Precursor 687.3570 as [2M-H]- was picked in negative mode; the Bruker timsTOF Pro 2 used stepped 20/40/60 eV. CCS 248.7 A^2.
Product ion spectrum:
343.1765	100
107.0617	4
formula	C16H23F3N4O
fragments	107.0617 C6H7N2-
rdbe	6
smiles	O=C(NCCC1CCN(CC(F)(F)F)CC1)c1n[nH]c2c1CCC2
name	N-{2-[1-(2,2,2-trifluoroethyl)piperidin-4-yl]ethyl}-1H,4H,5H,6H-cyclopenta[c]pyrazole-3-carboxamide
